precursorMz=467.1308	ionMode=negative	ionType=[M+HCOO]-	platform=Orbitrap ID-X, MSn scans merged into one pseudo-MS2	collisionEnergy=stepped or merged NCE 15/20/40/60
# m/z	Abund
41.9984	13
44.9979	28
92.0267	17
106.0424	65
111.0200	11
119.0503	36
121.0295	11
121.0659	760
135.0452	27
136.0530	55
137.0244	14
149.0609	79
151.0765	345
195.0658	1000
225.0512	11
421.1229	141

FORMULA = C19H22N2O9
CLASS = Nucleosides, nucleotides, and analogues / Pyrimidine nucleosides
SMILES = COc1cc(C)c(C(=O)OC2C(O)C(CO)OC2n2ccc(=O)[nH]c2=O)c(OC)c1
NAME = kipukasin E
REPORTED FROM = Aspergillus versicolor
